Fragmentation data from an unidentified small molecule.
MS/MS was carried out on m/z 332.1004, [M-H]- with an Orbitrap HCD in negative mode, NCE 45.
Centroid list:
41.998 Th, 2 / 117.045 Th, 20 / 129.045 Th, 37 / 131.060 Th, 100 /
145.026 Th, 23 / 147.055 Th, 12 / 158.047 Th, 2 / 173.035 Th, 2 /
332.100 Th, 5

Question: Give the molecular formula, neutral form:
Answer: C17H14F3N3O
Question: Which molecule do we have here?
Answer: 2-{1H-PYRROLO[2,3-B]PYRIDIN-3-YL}-N-{[4-(TRIFLUOROMETHYL)PHENYL]METHYL}ACETAMIDE
Question: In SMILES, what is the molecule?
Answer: N(Cc1ccc(C(F)(F)F)cc1)C(=O)Cc1c[nH]c2ncccc12
